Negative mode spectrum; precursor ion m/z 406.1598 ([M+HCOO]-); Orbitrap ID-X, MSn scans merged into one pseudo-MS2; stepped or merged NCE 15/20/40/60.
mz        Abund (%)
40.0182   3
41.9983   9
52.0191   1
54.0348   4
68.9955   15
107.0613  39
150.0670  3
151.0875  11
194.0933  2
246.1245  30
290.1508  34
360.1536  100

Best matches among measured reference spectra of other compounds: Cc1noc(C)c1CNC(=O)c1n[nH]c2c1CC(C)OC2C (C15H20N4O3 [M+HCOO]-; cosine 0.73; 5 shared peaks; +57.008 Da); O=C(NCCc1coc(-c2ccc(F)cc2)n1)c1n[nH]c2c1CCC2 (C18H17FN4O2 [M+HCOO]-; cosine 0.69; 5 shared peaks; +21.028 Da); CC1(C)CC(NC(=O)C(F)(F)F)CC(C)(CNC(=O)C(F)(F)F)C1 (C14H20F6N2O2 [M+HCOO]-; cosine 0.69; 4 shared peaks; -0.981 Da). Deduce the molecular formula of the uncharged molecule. C16H22F3N3O3. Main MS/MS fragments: 360.1536 C16H21F3N3O3-, 290.1508 C15H20N3O3-, 246.1245 C13H16N3O2-, 151.0875 C8H11N2O-, 107.0613 C6H7N2-, 68.9955 CF3-, 54.0348 C3H4N-, 41.9983 CNO-. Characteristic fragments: 41.9983 = cyanate. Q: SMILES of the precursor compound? N(C(=O)c1n[nH]c2c1CC(C)OC2C)C1CCC(O)(C(F)(F)F)CC1.
